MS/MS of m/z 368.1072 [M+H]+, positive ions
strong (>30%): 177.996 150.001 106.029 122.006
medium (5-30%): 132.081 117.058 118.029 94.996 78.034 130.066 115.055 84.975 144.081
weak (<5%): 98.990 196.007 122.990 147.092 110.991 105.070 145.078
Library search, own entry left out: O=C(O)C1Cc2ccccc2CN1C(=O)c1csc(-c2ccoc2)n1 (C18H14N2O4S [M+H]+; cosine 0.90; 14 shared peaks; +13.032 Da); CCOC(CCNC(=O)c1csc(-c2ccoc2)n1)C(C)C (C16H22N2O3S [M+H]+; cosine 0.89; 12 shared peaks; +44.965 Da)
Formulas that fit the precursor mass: C12H23ClN5O2PS (+0.2 ppm), C14H20F3N3OS2 (-0.2 ppm), C19H17N3O3S (+2.3 ppm); 117 CHNOPSFCl formulas within 10 ppm
Proposed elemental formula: C19H17N3O3S
What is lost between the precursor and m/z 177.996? C11H14N2O
Rings/DBs: 13
Propose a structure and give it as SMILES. CC(=O)Nc1cccc2c1CCN(C(=O)c1csc(-c3ccoc3)n1)C2
Which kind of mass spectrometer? Bruker timsTOF Pro 2
Collision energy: 60 eV
CCS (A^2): 182.3
